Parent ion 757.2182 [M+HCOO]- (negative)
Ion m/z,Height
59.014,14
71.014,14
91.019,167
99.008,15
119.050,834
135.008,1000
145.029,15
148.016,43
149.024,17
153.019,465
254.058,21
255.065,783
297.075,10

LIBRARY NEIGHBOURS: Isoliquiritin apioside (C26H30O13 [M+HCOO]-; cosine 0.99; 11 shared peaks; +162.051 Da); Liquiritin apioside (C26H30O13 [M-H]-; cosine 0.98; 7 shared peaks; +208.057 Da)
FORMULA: C32H40O18
PRECURSOR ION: C33H41O20-
FRAGMENTS: 255.065 C15H11O4-, 153.019 C7H5O4-, 135.008 C7H3O3-, 119.050 C8H7O-, 91.019 C6H3O-
CLASS: Flavonoid glycosides
NP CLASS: Shikimates and Phenylpropanoids > Flavonoids > Flavanones
GROUPS: ketone; alcohol; glycoside; benzene ring
NAME: Glucoquiritin apioside
SMILES: O=C1CC(c2ccc(OC3OC(CO)C(O)C(O)C3OC3OCC(O)(CO)C3O)cc2)Oc2cc(OC3OC(CO)C(O)C(O)C3O)ccc21
INSTRUMENT: Orbitrap ID-X
COLLISION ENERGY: NCE 60
